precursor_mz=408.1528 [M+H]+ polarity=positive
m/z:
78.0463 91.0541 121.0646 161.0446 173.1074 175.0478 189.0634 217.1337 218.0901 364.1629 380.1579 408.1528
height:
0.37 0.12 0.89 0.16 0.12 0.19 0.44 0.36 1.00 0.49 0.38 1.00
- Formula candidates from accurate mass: C13H28F2N3O5PS (0.0 ppm), C20H20F3N3O3 (-0.4 ppm), C10H27ClN7O6P (+1.5 ppm), C15H18FN9O4 (-2.6 ppm), C13H26FNO12 (+4.0 ppm); 75 CHNOPSFCl formulas within 5 ppm
- State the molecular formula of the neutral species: C20H20F3N3O3
- Write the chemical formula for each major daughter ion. 380.1579 C19H21F3N3O2+; 364.1629 C19H21F3N3O+; 218.0901 C9H11F3N3+; 217.1337 C13H17N2O+; 189.0634 C8H8F3N2+; 175.0478 C7H6F3N2+; 173.1074 C11H13N2+; 121.0646 C8H9O+
- Losses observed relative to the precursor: CO (carbon monoxide) to 380.1579
- What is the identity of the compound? 4-[3-(4-Methoxyphenyl)propanoyl]-1-[2-(trifluoromethyl)pyridin-4-yl]piperazin-2-one
- Annotation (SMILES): COc1ccc(CCC(=O)N2CCN(c3ccnc(C(F)(F)F)c3)C(=O)C2)cc1
- Which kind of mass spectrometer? Orbitrap ID-X, MSn scans merged into one pseudo-MS2
- CE: merged NCE 20/30/40/60
